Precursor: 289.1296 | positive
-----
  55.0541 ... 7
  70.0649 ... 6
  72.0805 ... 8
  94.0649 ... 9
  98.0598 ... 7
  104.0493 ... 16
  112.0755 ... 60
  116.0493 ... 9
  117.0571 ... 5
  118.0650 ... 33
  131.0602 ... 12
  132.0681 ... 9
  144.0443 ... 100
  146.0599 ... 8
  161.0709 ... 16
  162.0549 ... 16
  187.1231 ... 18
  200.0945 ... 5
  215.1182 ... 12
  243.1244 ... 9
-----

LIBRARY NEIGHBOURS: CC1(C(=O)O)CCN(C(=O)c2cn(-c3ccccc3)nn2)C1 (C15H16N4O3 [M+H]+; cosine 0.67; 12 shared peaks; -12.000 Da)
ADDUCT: [M+H]+
FORMULA: C14H16N4O3
PRECURSOR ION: C14H17N4O3+
FRAGMENTS: 243.1244 C13H15N4O+, 112.0755 C6H10NO+, 72.0805 C4H10N+
RDBE: 9
SMILES: CC(C)C(NC(=O)c1cn(-c2ccccc2)nn1)C(=O)O
INSTRUMENT: Orbitrap ID-X
COLLISION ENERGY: NCE 30
